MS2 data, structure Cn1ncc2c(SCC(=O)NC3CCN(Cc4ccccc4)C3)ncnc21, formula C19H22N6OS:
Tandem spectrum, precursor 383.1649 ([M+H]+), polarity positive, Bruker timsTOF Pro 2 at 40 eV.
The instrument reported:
strong (>30%): 91.0549 [C7H7+] 179.0393 [C7H7N4S+] 207.0341 [C8H7N4OS+]
medium (5-30%): 160.1130 [C11H14N+] 177.1390 [C11H17N2+] 203.1181 [C12H15N2O+] 209.0312
weak (<5%): 181.0356
